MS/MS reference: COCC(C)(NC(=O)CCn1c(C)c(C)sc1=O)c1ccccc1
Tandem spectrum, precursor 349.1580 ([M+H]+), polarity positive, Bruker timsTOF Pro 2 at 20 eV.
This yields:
# peak_mz	norm. int.
184.0435	1.00
149.0968	0.62
201.0700	0.33
117.0703	0.06
186.0408	0.05
142.0328	0.03
130.0326	0.02
188.1086	0.02
Ion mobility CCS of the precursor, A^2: 181.8
